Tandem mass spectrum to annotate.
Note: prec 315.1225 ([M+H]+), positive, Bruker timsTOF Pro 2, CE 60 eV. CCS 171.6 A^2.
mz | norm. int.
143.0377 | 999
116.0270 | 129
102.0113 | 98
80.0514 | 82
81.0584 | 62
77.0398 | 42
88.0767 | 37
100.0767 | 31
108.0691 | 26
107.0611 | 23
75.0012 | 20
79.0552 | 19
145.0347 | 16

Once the [M+H]+ adduct is accounted for, M = 315.1225 - 1.0073 = 314.1152 Da.
Accurate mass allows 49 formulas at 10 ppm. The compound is C13H19ClN4O3 (+2.1 ppm, 6 rings plus double bonds).
Identify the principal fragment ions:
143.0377 C6H8ClN2+, loss of C7H12N2O3
100.0767 C5H10NO+, loss of C8H10ClN3O2; methylene-morpholinium
88.0767 C4H10NO+, loss of C9H10ClN3O2
81.0584 C5H7N+, loss of C8H13ClN3O3
80.0514 C5H6N+, loss of C8H14ClN3O3
The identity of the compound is Cc1nn(CC(=O)NCC(=O)N2CCOCC2)c(C)c1Cl, formula C13H19ClN4O3.
